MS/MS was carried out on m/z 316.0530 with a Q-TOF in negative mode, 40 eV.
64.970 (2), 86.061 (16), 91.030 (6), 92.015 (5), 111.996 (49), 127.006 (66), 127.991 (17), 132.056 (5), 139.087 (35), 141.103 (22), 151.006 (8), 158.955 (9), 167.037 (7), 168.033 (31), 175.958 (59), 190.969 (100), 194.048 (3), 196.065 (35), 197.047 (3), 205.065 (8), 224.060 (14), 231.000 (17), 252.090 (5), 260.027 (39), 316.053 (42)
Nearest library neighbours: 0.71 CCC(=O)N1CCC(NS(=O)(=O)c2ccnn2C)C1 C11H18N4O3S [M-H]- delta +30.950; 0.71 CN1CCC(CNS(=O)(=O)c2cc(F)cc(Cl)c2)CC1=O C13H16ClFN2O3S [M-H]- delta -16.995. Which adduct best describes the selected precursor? [M-H]-. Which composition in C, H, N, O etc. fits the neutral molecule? C12H16ClN3O3S. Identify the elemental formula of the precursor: C12H15ClN3O3S-. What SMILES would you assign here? CCC(=O)N1CCC(NS(=O)(=O)c2cncc(Cl)c2)C1.
